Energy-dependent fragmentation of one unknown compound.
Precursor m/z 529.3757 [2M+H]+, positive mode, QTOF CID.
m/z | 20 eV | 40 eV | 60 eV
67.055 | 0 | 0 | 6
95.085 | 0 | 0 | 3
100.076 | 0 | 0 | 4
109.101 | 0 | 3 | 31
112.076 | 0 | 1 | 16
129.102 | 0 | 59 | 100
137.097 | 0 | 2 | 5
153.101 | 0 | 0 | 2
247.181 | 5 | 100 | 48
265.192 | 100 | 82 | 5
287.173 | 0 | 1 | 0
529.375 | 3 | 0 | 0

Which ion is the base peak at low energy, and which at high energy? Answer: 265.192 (C15H25N2O2+) and 129.102 (C6H13N2O+), respectively.
Fragments: 265.192 C15H25N2O2+; 247.181 C15H23N2O+; 129.102 C6H13N2O+; 112.076 C6H10NO+; 109.101 C8H13+
Formula: C15H24N2O2
Smiles: O=C(CC1CC2CCC1C2)NCCC1CCC(=O)N1
Name: 2-{bicyclo[2.2.1]heptan-2-yl}-N-{2-[(2S)-5-oxopyrrolidin-2-yl]ethyl}acetamide
